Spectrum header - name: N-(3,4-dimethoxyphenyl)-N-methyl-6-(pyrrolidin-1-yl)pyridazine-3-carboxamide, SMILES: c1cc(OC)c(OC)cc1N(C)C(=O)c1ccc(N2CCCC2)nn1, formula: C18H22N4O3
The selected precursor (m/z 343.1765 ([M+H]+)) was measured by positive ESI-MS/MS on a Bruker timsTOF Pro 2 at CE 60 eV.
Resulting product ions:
TALL (>30%): 120.0814,148.0780,77.0394,78.0349 | MEDIUM (5-30%): 91.0550,104.0501,131.0611,92.0502,81.0457,94.0655,150.0558,166.0870,118.0657,176.0827,80.0507,94.0412,122.0370,151.0633
